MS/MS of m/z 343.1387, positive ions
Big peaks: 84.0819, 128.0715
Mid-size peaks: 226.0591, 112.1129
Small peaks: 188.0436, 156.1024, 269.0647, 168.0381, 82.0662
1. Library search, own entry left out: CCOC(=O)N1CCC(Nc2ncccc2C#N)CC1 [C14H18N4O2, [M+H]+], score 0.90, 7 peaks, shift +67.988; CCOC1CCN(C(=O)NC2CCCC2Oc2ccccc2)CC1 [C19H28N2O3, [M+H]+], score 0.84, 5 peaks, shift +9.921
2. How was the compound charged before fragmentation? [M+H]+
3. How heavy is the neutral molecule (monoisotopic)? 342.1304
4. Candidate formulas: C15H17F3N4O2 (+3.1 ppm), C13H28ClN2O2PS (+4.9 ppm), C14H21F3O6 (+7.0 ppm); 67 CHNOPSFCl formulas within 10 ppm
5. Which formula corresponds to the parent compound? C15H17F3N4O2
6. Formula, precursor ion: C15H18F3N4O2+
7. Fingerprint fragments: 84.0819 = tetrahydropyridinium (piperidine type)
8. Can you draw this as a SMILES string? CCOC(=O)N1CCC(Nc2nc(C(F)(F)F)ccc2C#N)CC1
9. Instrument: Bruker timsTOF Pro 2
10. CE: 40 eV
11. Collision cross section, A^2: 173.7
